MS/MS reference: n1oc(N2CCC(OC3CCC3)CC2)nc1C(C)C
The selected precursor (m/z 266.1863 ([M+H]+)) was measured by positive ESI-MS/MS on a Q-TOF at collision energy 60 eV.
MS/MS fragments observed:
+++, >30%:
69.0096 / 84.0812
++, 5-30%:
82.0656 / 96.0813 / 97.0401 / 140.0824
+, <5%:
92.0514
CCS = 168.8
